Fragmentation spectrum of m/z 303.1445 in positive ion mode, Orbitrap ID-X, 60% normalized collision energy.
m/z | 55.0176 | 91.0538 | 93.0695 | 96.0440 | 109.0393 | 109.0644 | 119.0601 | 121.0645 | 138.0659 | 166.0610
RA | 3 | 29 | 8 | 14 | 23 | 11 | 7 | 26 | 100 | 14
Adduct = [M+H]+
Formula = C15H18N4O3
Precursor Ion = C15H19N4O3+
Smiles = COc1ccccc1CNC(=O)Cn1c(N)nc(C)cc1=O
Name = 2-(2-AMINO-4-METHYL-6-OXO-1,6-DIHYDROPYRIMIDIN-1-YL)-N-[(2-METHOXYPHENYL)METHYL]ACETAMIDE
